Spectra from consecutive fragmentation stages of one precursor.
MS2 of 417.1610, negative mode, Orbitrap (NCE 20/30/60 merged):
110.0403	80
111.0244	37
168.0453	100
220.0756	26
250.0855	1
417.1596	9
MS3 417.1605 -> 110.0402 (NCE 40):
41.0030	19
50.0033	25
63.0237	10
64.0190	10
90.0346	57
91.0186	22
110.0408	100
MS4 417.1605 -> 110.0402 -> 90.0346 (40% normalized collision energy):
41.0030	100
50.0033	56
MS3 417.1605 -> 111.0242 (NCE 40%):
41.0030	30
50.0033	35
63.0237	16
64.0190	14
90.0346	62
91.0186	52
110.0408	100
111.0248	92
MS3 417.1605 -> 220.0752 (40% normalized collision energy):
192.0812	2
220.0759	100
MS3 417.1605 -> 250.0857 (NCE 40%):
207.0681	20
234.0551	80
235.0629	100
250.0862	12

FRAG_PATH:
C25H22FN2O3- -(C16H19FN2O3)-> C9H3-
C25H22FN2O3- -(C10H12FNO2)-> C15H10NO-
C25H22FN2O3- -(C9H10FNO)-> C16H12NO2-
Precursor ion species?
[M-H]-
Empirical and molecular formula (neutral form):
C25H23FN2O3
Molecular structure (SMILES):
c1cc(C(CNC(=O)COc2ccc(F)cc2)c2c[nH]c3ccccc23)ccc1OC
